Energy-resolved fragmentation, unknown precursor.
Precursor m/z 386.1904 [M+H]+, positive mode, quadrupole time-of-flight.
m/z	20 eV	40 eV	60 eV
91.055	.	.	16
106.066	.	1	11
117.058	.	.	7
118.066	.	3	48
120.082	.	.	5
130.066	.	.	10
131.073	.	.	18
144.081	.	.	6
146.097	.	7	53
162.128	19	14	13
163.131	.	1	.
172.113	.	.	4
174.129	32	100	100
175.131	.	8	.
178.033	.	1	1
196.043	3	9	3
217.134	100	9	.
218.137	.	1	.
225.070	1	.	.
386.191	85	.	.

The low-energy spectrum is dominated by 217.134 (C13H17N2O+), the high-energy spectrum by 174.129 (C12H16N+).
Q: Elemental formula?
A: C21H27N3O2S
Q: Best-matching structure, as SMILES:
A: O=C(NCc1ccccc1N1CCCCC1)N1CCOC(c2ccsc2)C1
